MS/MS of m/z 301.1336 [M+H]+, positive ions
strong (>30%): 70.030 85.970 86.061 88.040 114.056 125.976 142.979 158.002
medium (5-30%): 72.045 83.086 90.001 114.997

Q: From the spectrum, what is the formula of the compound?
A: C12H20N4O3S
Q: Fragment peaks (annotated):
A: 158.002 C4H4N3O2S+; 114.056 C5H8NO2+; 88.040 C3H6NO2+; 86.061 C4H8NO+; 85.970 C2NOS+
Q: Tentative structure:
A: COc1nnc(NC(=O)N2CCOCC2CC(C)C)s1
Q: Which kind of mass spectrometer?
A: Bruker timsTOF Pro 2
Q: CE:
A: 60 eV
Q: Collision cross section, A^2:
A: 167.9
